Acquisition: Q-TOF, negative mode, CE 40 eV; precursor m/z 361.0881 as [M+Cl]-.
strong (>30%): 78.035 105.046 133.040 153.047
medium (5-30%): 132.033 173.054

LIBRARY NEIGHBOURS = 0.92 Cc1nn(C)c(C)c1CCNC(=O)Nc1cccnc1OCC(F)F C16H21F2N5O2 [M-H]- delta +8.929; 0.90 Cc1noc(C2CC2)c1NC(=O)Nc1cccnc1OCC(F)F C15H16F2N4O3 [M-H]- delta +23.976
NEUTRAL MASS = 326.1190
FORMULA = C14H16F2N4O3
NAME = 1-[2-(2,2-difluoroethoxy)pyridin-3-yl]-3-(5-ethyl-3-methyl-1,2-oxazol-4-yl)urea
SMILES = CCc1onc(C)c1NC(=O)Nc1cccnc1OCC(F)F
